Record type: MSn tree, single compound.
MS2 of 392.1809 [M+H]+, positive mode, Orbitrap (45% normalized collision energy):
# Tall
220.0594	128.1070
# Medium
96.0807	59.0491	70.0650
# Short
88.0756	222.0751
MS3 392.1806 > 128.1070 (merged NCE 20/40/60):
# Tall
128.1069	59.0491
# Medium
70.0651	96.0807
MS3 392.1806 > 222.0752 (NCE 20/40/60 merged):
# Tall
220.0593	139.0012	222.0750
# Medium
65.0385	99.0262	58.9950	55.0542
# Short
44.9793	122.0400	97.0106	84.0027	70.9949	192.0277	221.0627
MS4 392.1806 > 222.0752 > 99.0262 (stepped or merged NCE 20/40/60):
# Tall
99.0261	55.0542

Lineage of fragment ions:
C20H27FN3O2S+ -(C13H13FN2OS)-> C7H14NO+
C20H27FN3O2S+ -(C8H14N2O2)-> C12H13FNS+
Question: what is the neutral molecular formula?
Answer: C20H26FN3O2S
Question: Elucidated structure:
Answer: COCCN1CCC(NC(=O)C(C)(C)c2csc(-c3ccccc3F)n2)C1
